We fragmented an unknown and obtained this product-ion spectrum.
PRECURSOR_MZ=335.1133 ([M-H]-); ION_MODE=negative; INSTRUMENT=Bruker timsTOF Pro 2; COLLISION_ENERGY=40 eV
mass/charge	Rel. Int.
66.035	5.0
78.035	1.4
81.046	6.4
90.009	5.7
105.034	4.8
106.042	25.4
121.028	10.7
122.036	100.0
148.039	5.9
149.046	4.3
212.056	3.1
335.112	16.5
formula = C16H15F3N4O
name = 5-(5-methyl-1H-pyrazol-3-yl)-3-{2-[3-(trifluoromethyl)phenyl]propan-2-yl}-1,2,4-oxadiazole
smiles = Cc1cc(-c2nc(C(C)(C)c3cccc(C(F)(F)F)c3)no2)n[nH]1
